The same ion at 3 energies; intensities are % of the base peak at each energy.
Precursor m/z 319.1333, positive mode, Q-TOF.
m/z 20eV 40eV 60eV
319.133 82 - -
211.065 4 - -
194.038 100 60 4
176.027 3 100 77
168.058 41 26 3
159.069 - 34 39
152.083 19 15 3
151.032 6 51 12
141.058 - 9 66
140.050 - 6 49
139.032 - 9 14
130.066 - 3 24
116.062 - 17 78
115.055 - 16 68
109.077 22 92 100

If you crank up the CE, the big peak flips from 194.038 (C10H9ClNO+) to 109.077 (C6H9N2+).
Note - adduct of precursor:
[M+H]+
Neutral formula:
C16H19ClN4O
Structure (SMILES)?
Cn1nccc1CCNC(=O)N1CCc2cc(Cl)ccc2C1
